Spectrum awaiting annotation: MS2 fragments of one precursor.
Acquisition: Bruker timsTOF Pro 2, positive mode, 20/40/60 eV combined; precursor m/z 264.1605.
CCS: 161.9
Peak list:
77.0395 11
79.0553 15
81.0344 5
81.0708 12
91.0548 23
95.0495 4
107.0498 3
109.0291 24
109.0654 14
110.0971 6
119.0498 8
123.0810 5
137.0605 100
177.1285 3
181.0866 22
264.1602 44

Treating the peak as [M+H]+ leaves a neutral of 264.1605 - 1.0073 = 263.1532 Da.
At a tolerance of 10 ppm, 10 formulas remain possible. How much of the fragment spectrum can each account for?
C15H21NO3 +4.1 ppm, 83%
C10H22ClN5O +7.4 ppm, 13%
C9H22N5O2P +8.0 ppm, 25%
C10H19F2N5O -9.7 ppm, 12%
C8H18FN7O2 +10.0 ppm, 12%
best_formula=C15H21NO3 ppm_error=+4.1 rdbe=6
Formulas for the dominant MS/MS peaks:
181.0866 C10H13O3+, loss of C5H9N
137.0605 C8H9O2+, loss of C7H13NO
109.0291 C6H5O2+, loss of C9H17NO
91.0548 C7H7+, loss of C8H15NO3
79.0553 C6H7+, loss of C9H15NO3
Match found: C15H21NO3 / CC(C)c1ccoc1C(=O)N1CCOC(C2CC2)C1
